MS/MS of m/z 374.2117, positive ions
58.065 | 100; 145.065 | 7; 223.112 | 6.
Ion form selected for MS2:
[M+H]+
Mass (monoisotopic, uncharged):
373.2042
Based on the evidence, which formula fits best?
C25H27NO2
What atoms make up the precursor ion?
C25H28NO2+
Class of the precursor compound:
Phenylpropanoids and polyketides > Stilbenes
What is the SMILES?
CCC(=C(c1ccc(O)cc1)c1ccc(OCCNC)cc1)c1ccccc1
Compound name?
Endoxifen
MS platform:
Orbitrap ID-X
CE:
30% (normalized)
